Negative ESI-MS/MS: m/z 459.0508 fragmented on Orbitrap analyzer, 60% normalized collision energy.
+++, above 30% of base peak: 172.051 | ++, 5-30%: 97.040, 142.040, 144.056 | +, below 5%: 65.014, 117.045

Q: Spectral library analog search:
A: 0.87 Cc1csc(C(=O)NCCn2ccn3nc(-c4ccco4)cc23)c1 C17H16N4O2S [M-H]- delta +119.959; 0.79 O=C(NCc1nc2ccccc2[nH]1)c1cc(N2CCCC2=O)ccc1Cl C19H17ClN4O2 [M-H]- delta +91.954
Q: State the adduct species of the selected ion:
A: [M+Cl]-
Q: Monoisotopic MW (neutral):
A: 424.0817
Q: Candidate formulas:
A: C18H15F3N4O3S (-0.7 ppm), C14H19Cl2FN6O4 (-3.5 ppm), C10H23Cl2N6O6P (+4.8 ppm); 141 CHNOPSFCl formulas within 5 ppm
Q: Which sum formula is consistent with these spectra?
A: C18H15F3N4O3S
Q: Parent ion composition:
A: C18H15ClF3N4O3S-
Q: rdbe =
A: 12
Q: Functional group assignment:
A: sulfonamide, benzene ring, furan, imidazole, pyrazole, trifluoromethyl
Q: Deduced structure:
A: O=S(=O)(NCCn1ccn2nc(-c3ccco3)cc12)c1ccc(C(F)(F)F)cc1
